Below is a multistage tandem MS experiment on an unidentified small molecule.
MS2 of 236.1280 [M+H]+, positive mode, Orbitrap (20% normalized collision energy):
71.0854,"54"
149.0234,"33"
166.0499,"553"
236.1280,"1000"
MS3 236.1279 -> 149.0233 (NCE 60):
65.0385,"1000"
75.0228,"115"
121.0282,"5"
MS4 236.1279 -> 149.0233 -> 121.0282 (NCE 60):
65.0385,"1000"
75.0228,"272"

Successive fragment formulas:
C13H18NO3+ -(C5H13N)-> C8H5O3+ -(CO)-> C7H5O2+
1. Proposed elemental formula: C13H17NO3
2. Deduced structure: c1cc(C(=O)O)ccc1C(=O)NCC(C)(C)C
